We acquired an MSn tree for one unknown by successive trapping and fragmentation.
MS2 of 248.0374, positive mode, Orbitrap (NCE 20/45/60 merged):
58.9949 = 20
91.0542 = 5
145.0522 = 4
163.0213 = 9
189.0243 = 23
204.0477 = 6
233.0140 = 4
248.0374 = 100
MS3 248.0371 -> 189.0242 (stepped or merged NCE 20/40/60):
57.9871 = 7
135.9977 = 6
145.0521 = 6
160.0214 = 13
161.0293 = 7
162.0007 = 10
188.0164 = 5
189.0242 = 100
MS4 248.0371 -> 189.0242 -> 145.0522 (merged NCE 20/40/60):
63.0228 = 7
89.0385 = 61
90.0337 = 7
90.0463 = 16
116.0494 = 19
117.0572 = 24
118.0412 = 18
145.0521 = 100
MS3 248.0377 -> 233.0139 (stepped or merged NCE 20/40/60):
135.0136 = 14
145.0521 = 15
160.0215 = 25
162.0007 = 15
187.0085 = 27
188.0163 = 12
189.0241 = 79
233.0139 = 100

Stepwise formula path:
C12H10NO3S+ -(C2H3O2)-> C10H7NOS+ -(CS)-> C9H7NO+
C12H10NO3S+ -(CH3)-> C11H7NO3S+
ADDUCT	[M+H]+
FORMULA	C12H9NO3S
SMILES	c1(-c2ncc(C(=O)O)s2)ccc2c(c1)CCO2
